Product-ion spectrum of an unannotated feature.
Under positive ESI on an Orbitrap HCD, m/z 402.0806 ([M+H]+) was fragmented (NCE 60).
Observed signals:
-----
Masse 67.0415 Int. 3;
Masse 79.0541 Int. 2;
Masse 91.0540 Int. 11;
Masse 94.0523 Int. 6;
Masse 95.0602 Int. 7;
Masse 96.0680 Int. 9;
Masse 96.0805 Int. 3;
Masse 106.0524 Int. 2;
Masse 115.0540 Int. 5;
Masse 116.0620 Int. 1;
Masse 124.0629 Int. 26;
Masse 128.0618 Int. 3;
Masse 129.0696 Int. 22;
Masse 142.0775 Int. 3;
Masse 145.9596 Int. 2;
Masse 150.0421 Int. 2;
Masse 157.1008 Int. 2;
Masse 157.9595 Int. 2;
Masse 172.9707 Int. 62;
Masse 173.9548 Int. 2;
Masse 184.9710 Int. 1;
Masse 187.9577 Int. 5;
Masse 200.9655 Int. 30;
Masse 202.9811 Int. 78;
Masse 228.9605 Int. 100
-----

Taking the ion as [M+H]+, the neutral mass is 402.0806 - 1.0073 = 401.0733 Da.
The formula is C19H20BrN3O2 (-1.4 ppm, RDBE 11).
So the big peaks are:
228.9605 C7H6BrN2O2+, loss of C12H15N
202.9811 C6H8BrN2O+, loss of C13H13NO
200.9655 C6H6BrN2O+, loss of C13H15NO
172.9707 C5H6BrN2+, loss of C14H15NO2
129.0696 C10H9+, loss of C9H12BrN3O2
124.0629 C6H8N2O+, loss of C13H13BrNO
96.0680 C5H8N2+, loss of C14H13BrNO2
95.0602 C5H7N2+, loss of C14H14BrNO2
91.0540 C7H7+, loss of C12H14BrN3O2; benzyl/tropylium
Correct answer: Cn1cc(Br)cc(NC(=O)N2CC3(CCC3)C2c2ccccc2)c1=O with formula C19H20BrN3O2
Caveat: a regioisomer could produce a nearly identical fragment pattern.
